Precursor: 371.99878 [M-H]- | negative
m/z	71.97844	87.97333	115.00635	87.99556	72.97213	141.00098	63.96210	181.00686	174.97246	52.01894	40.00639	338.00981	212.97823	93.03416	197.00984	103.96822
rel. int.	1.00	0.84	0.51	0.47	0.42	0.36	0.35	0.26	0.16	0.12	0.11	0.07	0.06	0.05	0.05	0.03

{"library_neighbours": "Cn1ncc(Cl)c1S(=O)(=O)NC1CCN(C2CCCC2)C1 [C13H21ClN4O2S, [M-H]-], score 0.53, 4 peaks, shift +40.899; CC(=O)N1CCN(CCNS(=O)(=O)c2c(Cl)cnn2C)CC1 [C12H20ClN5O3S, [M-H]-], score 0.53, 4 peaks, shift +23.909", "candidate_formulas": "C13H5ClFN9S (-0.2 ppm), C13H10ClF5NO2P (+0.7 ppm), C12H12ClN5O3S2 (-2.6 ppm), C12H3F4N5O5 (-2.6 ppm); 85 CHNOPSFCl formulas within 5 ppm", "formula": "C12H12ClN5O3S2", "fragments": "115.00635 C4H4ClN2-, 71.97844 CN2S-, 63.96210 O2S-", "smiles": "Cn1ncc(Cl)c1C(=O)NC(=S)NNS(=O)(=O)c1ccccc1", "instrument": "Orbitrap ID-X, MSn scans merged into one pseudo-MS2", "collision_energy": "stepped or merged NCE 15/20/40/60"}
